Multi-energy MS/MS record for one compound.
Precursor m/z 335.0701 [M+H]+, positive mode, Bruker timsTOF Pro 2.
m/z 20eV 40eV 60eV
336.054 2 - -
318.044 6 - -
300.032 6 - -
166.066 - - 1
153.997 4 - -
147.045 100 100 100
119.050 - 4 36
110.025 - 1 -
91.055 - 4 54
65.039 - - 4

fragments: 147.045 C9H7O2+; 119.050 C8H7O+; 91.055 C7H7+
formula: C15H14N2O5S
smiles: NS(=O)(=O)c1ccc(O)c(NC(=O)c2ccc3c(c2)CCO3)c1
